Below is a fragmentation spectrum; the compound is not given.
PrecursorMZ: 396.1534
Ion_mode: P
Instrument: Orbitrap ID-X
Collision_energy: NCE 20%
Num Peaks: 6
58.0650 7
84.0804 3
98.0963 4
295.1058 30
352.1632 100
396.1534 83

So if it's [M+H]+, the molecule itself is 396.1534 - 1.0073 = 395.1461 Da.
The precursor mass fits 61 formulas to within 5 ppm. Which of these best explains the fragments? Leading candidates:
C15H26ClN3O7 +0.5 ppm, 100%
C10H23F2N5O9 -0.7 ppm, 100%
C14H26N3O8P +0.9 ppm, 100%
C19H20F3N3O3 +1.1 ppm, 100%
C17H17N9O3 +1.7 ppm, 100%
In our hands C19H20F3N3O3 and C17H17N9O3 covered the product ions equally; we went with C19H20F3N3O3 (+1.1 ppm, RDBE 10).
Interpreting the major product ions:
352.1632 C18H21F3N3O+, loss of carbon dioxide (CO2)
295.1058 C15H14F3N2O+, loss of C4H7NO2
98.0963 C6H12N+, loss of C13H9F3N2O3
58.0650 C3H8N+, loss of C16H13F3N2O3
Pieces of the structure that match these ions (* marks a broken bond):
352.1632 *c1cn(C2CC2)c2c(F)c(N3CC(C)NC(C)C3)c(F)c(F)c2c1=O
98.0963 *CC(C)NC(C)C*
Compound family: Quinoline carboxylic acids
Everything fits Orbifloxacin, C19H20F3N3O3, SMILES CC1CN(c2c(F)c(F)c3c(=O)c(C(=O)O)cn(C4CC4)c3c2F)CC(C)N1.
